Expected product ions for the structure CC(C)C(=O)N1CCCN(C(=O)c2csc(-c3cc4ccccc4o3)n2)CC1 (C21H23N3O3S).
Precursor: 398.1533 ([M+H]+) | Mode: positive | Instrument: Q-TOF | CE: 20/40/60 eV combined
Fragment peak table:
149.006 : 5; 156.045 : 48; 200.017 : 12; 227.028 : 9; 228.012 : 92; 230.013 : 7; 257.038 : 12; 271.053 : 9; 285.070 : 42; 287.068 : 3; 310.101 : 3; 328.112 : 100; 330.111 : 8; 398.154 : 99
Ion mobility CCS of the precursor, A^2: 192.4
